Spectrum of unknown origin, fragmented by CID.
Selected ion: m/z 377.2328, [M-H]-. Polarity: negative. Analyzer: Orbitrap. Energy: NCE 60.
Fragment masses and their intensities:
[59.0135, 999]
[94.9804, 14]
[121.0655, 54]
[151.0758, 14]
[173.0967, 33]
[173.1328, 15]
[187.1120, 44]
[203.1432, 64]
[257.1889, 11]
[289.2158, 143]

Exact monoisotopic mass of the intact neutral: 378.2406
Formula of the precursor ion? C22H33O5-
Fragment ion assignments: 289.2158 C19H29O2-; 203.1432 C14H19O-; 187.1120 C13H15O-; 121.0655 C8H9O-; 59.0135 C2H3O2-
Q: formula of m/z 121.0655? C8H9O-
For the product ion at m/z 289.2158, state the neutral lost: C3H4O3
What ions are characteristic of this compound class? 59.0135 = acetate or sugar cross-ring ion
Composition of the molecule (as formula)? C22H34O5
Unsaturation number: 6
To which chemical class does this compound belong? Lipids and lipid-like molecules > Prenol lipids > Diterpenoids
What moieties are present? carboxylic acid; ester; ketone
Annotation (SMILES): CC(=O)OCC1=CC(=O)CC2C1(C)CCC(C)C2(C)CCC(C)CC(=O)O
Name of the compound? 5-[5-(acetyloxymethyl)-1,2,4a-trimethyl-7-oxo-3,4,8,8a-tetrahydro-2H-naphthalen-1-yl]-3-methylpentanoic acid
